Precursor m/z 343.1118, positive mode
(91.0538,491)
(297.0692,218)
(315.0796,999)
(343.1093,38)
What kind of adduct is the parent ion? [M+H]+
Molecule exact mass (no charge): 342.1038
Candidate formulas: C11H18N8OS2 (+0.1 ppm), C18H18N2O3S (+2.1 ppm), C16H20F2N2S2 (+2.7 ppm); 43 CHNOPSFCl formulas within 5 ppm
Provide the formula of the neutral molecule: C18H18N2O3S
Peak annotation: 315.0796 C16H15N2O3S+; 297.0692 C16H13N2O2S+; 91.0538 C7H7+
Which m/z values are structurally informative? 91.0538 = benzyl/tropylium
Best-matching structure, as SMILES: CCOC(=O)c1sc(C)c2c(=O)n(Cc3ccccc3)c(C)nc12
Instrument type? Orbitrap ID-X
Energy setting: 30% (normalized)
